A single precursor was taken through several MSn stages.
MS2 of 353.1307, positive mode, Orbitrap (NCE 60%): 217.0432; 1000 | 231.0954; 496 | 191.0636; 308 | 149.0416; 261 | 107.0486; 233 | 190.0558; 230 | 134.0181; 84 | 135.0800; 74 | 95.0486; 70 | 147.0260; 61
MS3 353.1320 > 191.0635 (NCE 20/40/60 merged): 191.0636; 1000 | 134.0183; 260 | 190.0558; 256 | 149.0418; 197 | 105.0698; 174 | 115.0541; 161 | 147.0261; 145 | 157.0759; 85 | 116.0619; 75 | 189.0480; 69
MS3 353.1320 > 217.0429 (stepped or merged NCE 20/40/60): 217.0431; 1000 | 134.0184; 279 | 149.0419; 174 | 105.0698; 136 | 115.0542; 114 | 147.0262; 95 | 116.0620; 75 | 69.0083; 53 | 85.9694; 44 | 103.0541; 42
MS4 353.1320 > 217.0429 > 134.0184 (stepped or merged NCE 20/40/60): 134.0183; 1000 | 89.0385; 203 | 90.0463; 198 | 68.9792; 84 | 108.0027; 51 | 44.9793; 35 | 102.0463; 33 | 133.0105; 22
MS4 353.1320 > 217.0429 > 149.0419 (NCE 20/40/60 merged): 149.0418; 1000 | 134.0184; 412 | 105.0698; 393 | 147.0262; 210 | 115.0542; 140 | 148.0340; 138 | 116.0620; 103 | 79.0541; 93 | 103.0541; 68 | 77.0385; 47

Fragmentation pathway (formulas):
C20H21N2O2S+ -(C10H10O2)-> C10H11N2S+
C20H21N2O2S+ -(C9H12O)-> C11H9N2OS+
{"adduct": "[M+H]+", "formula": "C20H20N2O2S", "smiles": "CCC(Oc1ccccc1)C(=O)Nc1nc(-c2ccccc2)c(C)s1"}
